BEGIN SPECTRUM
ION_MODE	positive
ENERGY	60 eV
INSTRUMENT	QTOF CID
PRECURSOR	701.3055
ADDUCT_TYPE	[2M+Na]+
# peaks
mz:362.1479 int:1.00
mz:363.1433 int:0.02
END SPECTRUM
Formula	C19H21N3O3
